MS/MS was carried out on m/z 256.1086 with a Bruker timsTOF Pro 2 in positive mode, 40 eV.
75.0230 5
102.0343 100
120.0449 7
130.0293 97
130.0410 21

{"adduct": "[M+H-NH3]+", "candidate_formulas": "C14H16N4O2 (+2.0 ppm), C11H20ClF3N2 (+4.3 ppm), C9H17ClN8 (+5.2 ppm); 19 CHNOPSFCl formulas within 10 ppm", "formula": "C14H16N4O2", "rdbe": "9", "smiles": "NCC1CCCN1C(=O)c1ccc(-c2ncon2)cc1"}
